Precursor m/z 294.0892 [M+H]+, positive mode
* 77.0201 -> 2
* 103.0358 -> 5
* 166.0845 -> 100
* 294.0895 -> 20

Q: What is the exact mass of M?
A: 293.0810
Q: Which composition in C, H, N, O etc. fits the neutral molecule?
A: C11H14F3N3OS
Q: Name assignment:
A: N-(1,3-thiazol-2-yl)-2-[3-(trifluoromethyl)piperidin-1-yl]acetamide
Q: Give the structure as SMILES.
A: O=C(CN1CCCC(C(F)(F)F)C1)Nc1nccs1
Q: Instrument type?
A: Bruker timsTOF Pro 2
Q: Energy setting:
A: stepped 20/40/60 eV
Q: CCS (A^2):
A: 159.2
